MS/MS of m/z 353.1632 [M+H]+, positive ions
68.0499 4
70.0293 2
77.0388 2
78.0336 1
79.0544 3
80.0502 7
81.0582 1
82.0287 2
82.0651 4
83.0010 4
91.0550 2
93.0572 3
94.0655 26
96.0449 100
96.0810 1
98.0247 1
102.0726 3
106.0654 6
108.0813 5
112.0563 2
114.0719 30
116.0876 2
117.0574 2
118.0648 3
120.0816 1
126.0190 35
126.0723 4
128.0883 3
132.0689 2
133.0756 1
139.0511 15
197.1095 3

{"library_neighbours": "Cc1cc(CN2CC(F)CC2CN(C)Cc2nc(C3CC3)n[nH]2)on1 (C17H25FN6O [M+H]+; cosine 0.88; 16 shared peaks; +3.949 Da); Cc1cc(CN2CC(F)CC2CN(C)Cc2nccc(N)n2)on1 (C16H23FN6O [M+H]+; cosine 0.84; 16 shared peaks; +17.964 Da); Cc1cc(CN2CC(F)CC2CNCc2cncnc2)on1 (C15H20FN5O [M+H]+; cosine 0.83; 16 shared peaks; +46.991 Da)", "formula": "C16H21FN4O4", "smiles": "N(C)(CC1CC(F)CN1Cc1cc(C)no1)C(=O)c1cc(OC)no1", "instrument": "Bruker timsTOF Pro 2", "collision_energy": "60 eV", "ccs": "177.6"}
